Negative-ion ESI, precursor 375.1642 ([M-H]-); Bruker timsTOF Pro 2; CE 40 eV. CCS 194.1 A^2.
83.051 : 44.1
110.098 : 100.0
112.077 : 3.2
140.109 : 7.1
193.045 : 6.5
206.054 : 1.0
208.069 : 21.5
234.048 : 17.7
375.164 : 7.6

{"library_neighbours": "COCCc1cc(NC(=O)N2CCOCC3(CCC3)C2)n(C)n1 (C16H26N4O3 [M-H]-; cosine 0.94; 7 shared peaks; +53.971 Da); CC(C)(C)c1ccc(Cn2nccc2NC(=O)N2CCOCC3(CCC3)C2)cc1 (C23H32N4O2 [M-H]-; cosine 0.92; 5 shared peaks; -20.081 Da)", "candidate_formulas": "C10H25FN6O8 (-0.8 ppm), C19H22F2N4O2 (+1.0 ppm), C14H22F6N4O (+4.5 ppm), C16H26F2N4O2S (-7.9 ppm), C15H18F2N10 (+8.2 ppm); 88 CHNOPSFCl formulas within 10 ppm", "formula": "C19H22F2N4O2", "fragments": "208.069 C10H8F2N3-, 110.098 C7H12N-, 83.051 C5H7O-", "smiles": "Cn1nc(-c2ccc(F)cc2F)cc1NC(=O)N1CCOCC2(CCC2)C1"}
